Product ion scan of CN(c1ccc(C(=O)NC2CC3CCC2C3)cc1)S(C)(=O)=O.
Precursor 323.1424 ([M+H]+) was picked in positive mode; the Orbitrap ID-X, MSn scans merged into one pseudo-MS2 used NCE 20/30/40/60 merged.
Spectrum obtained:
> 30 %: 95.085 [C7H11+] 106.065 [C7H8N+] 132.044 [C8H6NO+] 149.071 [C8H9N2O+] 150.079 [C8H10N2O+] 229.064 [C9H13N2O3S+] 323.142 [C16H23N2O3S+]
5–30 %: 67.054 [C5H7+] 105.057 [C7H7N+] 133.052 [C8H7NO+] 150.128 212.038 [C9H10NO3S+]
